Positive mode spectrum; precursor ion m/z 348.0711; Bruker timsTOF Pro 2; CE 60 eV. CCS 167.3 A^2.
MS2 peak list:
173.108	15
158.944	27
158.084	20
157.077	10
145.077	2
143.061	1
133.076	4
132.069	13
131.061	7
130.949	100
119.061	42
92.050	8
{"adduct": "[M+H]+", "formula": "C16H18BrN3O", "smiles": "CC(C)C(NCc1ccc(Br)o1)c1nc2ccccc2[nH]1"}
